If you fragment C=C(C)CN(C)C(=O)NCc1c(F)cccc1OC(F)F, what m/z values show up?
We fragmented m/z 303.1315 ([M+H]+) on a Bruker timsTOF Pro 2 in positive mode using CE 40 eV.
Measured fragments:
S >30%:
86.097 [C5H12N+], 127.036
M 5-30%:
71.074 [C4H9N+], 84.081 [C5H10N+], 109.046, 112.077 [C6H10NO+], 125.041, 175.038 [C8H6F3O+]
Collision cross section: 160.9
